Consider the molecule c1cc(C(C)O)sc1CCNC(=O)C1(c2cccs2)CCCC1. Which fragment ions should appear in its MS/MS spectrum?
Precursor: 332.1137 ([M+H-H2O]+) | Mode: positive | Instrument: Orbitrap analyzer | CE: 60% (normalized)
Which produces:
low [0-5%]: 44.979 53.038 [C4H5+] 70.995 93.070 109.010 [C6H5S+] 122.018 [C7H6S+]
mid [5-30%]: 58.995 67.054 [C5H7+] 91.054 103.054 104.062 135.026 [C8H7S+] 151.058 [C9H11S+]
high [30-100%]: 97.010 [C5H5S+] 137.042 [C8H9S+]
